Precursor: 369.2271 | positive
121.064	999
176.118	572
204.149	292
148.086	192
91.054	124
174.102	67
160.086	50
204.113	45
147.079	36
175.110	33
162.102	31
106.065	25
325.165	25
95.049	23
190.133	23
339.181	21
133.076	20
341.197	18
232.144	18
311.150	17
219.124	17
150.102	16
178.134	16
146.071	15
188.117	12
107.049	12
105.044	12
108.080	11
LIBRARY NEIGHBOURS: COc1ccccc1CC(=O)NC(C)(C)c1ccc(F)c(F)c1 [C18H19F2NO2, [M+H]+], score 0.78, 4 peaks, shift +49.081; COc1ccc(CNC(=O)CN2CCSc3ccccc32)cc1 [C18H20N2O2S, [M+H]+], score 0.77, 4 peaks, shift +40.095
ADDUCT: [M+H]+
CANDIDATE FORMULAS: C17H33FO7 (-3.3 ppm), C21H33FO2S (+3.5 ppm), C21H28N4O2 (-3.8 ppm), C9H25F5N10 (+3.9 ppm); 21 CHNOPSFCl formulas within 5 ppm
FORMULA: C21H28N4O2
FRAGMENTS: 204.149 C12H18N3+; 176.118 C10H14N3+; 148.086 C8H10N3+; 121.064 C8H9O+; 91.054 C7H7+
GROUPS: amide; methoxy; benzene ring; pyrimidine
SMILES: CCN(CC)c1ncc2c(n1)CCC(C(=O)NCc1cccc(OC)c1)C2
NAME: 2-(DIETHYLAMINO)-N-[(3-METHOXYPHENYL)METHYL]-5,6,7,8-TETRAHYDROQUINAZOLINE-6-CARBOXAMIDE
INSTRUMENT: Orbitrap ID-X
COLLISION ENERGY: 60% (normalized)
